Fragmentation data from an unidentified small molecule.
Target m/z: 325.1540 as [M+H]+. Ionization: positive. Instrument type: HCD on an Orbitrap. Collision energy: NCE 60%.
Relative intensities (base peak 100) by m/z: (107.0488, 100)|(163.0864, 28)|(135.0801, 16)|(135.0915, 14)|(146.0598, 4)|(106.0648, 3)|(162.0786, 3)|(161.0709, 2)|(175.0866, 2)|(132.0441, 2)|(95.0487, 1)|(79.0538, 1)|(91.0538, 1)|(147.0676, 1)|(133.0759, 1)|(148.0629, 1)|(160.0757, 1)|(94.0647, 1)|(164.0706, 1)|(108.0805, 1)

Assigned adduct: [M+H]+. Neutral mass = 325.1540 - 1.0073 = 324.1467 Da.
Q: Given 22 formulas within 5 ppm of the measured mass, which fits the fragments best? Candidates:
C14H21ClN6O +0.6 ppm, 100%
C13H21N6O2P +1.1 ppm, 100%
C19H20N2O3 -2.1 ppm, 100%
Result: C19H20N2O3 (-2.1 ppm, RDBE 11). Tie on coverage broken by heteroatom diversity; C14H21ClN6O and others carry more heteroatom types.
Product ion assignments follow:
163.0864 C9H11N2O+, loss of C10H10O2
146.0598 C9H8NO+, loss of C10H13NO2
135.0915 C8H11N2+, loss of C11H10O3
135.0801 C9H11O+, loss of C10H10N2O2
107.0488 C7H7O+, loss of C12H14N2O2; hydroxybenzyl
106.0648 C7H8N+, loss of C12H13NO3
Fragmentation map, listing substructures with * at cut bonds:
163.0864 *Nc1ccc2c(c1)CC(=O)N2C
146.0598 *c1ccc2c(c1)CC(=O)N2C
135.0801 *Cc1ccc(OCC)cc1
Pretty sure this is CCOc1ccc(CC(=O)Nc2ccc3c(c2)CC(=O)N3C)cc1 - formula checks out as C19H20N2O3.
